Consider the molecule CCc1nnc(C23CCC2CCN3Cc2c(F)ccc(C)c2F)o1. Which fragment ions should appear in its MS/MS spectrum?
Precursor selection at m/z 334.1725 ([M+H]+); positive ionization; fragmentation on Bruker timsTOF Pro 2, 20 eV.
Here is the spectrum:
strong (>30%): 236.1254 [C14H16F2N+]
medium (5-30%): 222.1098 [C13H14F2N+] 334.1729 [C18H22F2N3O+]
Collision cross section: 172.3
